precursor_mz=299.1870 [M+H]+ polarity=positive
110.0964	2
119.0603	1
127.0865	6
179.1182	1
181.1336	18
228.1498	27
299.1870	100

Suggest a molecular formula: C17H22N4O
Which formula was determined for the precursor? C17H23N4O+
Structure, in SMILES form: CN1CCC(N2CCC(c3c[nH]c4ncccc34)CC2)C1=O
Which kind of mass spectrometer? Orbitrap ID-X
Collision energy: 20% (normalized)
